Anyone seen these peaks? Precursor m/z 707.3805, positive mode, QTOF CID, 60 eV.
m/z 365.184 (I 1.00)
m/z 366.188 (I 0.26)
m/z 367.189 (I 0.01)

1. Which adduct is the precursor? [2M+Na]+
2. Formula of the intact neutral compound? C20H26N2O3
3. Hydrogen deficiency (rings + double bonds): 9
